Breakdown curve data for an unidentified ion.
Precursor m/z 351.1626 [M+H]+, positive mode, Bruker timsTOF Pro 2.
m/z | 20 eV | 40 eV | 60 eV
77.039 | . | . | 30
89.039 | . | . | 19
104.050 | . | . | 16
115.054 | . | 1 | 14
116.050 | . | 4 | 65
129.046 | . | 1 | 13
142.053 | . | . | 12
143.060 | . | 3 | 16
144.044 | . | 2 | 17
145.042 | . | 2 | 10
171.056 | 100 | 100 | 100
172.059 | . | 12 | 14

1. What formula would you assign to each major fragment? 171.056 C10H7N2O+, 143.060 C9H7N2+, 142.053 C9H6N2+, 116.050 C8H6N+, 115.054 C9H7+, 104.050 C7H6N+, 89.039 C7H5+, 77.039 C6H5+
2. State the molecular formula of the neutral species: C20H19FN4O
3. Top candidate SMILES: O=C(c1cnn(-c2ccccc2)c1)N1CCN(c2ccc(F)cc2)CC1
